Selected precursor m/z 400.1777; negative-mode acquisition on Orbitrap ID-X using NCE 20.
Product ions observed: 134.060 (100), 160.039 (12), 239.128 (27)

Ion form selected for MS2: [M-H]-. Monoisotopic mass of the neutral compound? 401.1852. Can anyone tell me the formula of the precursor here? C23H22N5O2-. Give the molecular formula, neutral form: C23H23N5O2. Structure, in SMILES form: CC(=O)c1cccc(NC(=O)Nc2cccc(-c3ccc(N4CCCC4)nn3)c2)c1. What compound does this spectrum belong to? 3-(3-ACETYLPHENYL)-1-{3-[6-(PYRROLIDIN-1-YL)PYRIDAZIN-3-YL]PHENYL}UREA.
